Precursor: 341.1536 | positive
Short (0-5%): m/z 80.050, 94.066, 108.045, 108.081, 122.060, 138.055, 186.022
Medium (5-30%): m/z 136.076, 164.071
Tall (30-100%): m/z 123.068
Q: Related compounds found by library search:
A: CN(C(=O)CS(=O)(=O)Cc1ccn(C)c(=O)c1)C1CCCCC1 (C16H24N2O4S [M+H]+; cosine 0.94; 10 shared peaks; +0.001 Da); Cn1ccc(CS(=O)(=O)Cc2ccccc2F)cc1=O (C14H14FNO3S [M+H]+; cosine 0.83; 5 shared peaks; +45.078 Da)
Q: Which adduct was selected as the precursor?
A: [M+H]+
Q: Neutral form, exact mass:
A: 340.1457
Q: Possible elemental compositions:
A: C16H24N2O4S (+1.9 ppm), C13H22F2N2O6 (+5.1 ppm), C17H25FN2S2 (+5.9 ppm), C15H27Cl2FN2O (-6.2 ppm), C13H26Cl2N4O2 (+8.9 ppm); 59 CHNOPSFCl formulas within 10 ppm
Q: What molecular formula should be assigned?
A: C16H24N2O4S
Q: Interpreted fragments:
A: 123.068 C7H9NO+; 108.081 C7H10N+; 94.066 C6H8N+
Q: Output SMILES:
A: Cn1ccc(CS(=O)(=O)CC(=O)NCC2CCCCC2)cc1=O
Q: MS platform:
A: Bruker timsTOF Pro 2
Q: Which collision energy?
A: 40 eV
Q: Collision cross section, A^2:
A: 184.7
